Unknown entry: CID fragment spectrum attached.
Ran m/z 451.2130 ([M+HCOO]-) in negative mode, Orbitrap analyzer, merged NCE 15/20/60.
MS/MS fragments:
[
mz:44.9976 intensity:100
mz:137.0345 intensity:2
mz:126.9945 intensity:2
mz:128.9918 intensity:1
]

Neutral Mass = 406.2151
Precursor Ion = C20H31N6O4S-
Formula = C19H30N6O2S
Rdbe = 8
Groups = sulfonamide
Smiles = CN(C1CN(c2ccc3nnc(C(C)(C)C)n3n2)C1)S(=O)(=O)C1CCCCC1
